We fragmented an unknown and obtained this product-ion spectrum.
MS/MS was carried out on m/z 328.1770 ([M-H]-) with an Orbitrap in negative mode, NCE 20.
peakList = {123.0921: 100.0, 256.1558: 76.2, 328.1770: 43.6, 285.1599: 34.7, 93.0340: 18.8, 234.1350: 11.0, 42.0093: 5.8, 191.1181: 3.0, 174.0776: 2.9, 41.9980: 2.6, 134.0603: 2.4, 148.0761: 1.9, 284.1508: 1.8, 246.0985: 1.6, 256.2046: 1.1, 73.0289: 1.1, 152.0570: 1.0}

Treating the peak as [M-H]- leaves a neutral of 328.1770 + 1.0073 = 329.1843 Da.
Within 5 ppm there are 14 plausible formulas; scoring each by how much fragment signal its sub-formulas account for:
C12H24ClN9 -0.1 ppm, 60%
C9H27N7O4S -0.8 ppm, 47%
C12H23F4N5O +1.2 ppm, 70%
C17H23N5O2 -2.7 ppm, 100%
Most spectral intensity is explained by C17H23N5O2; it sits at -2.7 ppm with RDBE 9.
Explained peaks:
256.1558 C14H18N5-, loss of C3H4O2
234.1350 C11H16N5O-, loss of C6H6O
93.0340 C6H5O-, loss of C11H17N5O
Everything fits n1(C2CCCCC2)nnnc1CNC(=O)C(C)Oc1ccccc1, a C17H23N5O2 molecule.
Spatial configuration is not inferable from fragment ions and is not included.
